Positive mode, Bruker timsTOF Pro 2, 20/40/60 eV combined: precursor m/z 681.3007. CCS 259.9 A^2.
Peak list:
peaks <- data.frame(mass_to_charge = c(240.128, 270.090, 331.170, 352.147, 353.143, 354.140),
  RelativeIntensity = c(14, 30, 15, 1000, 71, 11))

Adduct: [2M+Na]+
Formula: C18H23N3OS
Smiles: CC1CCN(C(=O)c2cccc(CSc3nccn3C)c2)CC1
